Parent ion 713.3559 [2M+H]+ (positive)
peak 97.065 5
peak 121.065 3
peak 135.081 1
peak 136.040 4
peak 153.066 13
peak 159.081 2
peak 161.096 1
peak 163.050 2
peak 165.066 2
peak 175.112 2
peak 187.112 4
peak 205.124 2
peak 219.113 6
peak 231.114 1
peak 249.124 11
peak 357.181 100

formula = C20H24N2O4
fragments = 357.181 C20H25N2O4+, 249.124 C13H17N2O3+, 153.066 C7H9N2O2+
rdbe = 10
smiles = COc1ccccc1C1(CNC(=O)c2ccn(C)c(=O)c2)CCOCC1
instrument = Bruker timsTOF Pro 2
collision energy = stepped 20/40/60 eV
ccs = 266.9
